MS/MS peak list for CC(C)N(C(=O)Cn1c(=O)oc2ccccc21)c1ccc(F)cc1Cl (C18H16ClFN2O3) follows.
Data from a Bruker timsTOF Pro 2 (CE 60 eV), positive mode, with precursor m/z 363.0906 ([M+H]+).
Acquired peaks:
77.039 999 C6H5+
104.050 101 C7H6N+
148.040 168 C8H6NO2+
158.017 20 C7H6ClFN+
CCS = 174.7
